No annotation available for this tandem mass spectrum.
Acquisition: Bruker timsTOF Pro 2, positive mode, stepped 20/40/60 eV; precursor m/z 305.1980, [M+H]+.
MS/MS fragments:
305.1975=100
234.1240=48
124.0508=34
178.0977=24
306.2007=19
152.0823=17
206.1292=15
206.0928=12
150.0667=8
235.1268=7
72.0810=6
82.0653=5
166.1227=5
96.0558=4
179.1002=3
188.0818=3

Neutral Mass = 304.1899
Neutral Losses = C4H9N (pyrrolidine) to 234.1240
Formula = C16H24N4O2
Rdbe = 7
Groups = amide; aniline nitrogen; piperidine; pyrrolidine
Smiles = CCOc1cncc(N2CCC(C(=O)N3CCCC3)CC2)n1
Name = 2-ethoxy-6-[4-(pyrrolidine-1-carbonyl)piperidin-1-yl]pyrazine
